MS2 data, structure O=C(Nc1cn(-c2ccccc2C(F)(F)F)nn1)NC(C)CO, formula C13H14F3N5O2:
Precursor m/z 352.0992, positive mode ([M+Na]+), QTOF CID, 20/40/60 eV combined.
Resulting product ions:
72.0456 : 5% (C3H6NO+) / 109.0458 : 4% / 121.0235 : 3% / 124.0379 : 100% (C4H7NNaO2+) / 143.0924 : 4% / 149.0288 : 3% / 162.0900 : 11% / 181.0562 : 3% / 223.0464 : 55% / 233.0749 : 3% / 304.0877 : 4% / 324.0918 : 6% / 352.1010 : 72% (C13H14F3N5NaO2+)
